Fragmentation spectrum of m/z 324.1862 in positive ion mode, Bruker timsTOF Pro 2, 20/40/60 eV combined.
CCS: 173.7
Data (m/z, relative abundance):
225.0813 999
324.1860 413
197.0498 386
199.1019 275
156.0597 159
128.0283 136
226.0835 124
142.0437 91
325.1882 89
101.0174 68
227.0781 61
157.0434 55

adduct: [M+H]+
formula: C15H25N5OS
groups: aniline nitrogen, urea
smiles: C1C(CCC)C1NC(=O)N1CCCN(c2nc(C)ns2)CC1
